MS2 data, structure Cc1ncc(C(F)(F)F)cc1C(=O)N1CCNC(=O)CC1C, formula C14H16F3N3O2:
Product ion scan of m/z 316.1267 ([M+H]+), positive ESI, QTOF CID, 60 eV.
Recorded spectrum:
160.0371;100% (C7H5F3N+)
140.0311;59% (C7H4F2N+)
91.0419;18% (C6H5N+)
188.0322;16% (C8H5F3NO+)
113.0203;14%
133.0262;9%
120.0248;6% (C7H3FN+)
190.0476;4% (C8H7F3NO+)
162.0534;4% (C7H7F3N+)
142.0463;3% (C7H6F2N+)
148.0318;2%
110.0399;2%
CCS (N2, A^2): 166.7
